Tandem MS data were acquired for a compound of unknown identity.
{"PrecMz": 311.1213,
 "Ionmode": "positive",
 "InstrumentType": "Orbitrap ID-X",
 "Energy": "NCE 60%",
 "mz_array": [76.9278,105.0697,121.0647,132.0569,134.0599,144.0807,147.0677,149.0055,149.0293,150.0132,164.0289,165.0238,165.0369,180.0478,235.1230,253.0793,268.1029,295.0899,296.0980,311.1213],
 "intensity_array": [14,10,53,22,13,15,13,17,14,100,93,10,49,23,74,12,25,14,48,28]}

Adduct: [M+H]+
Formula: C18H18N2OS
Smiles: COc1ccc(-c2csc(Nc3cccc(C)c3C)n2)cc1
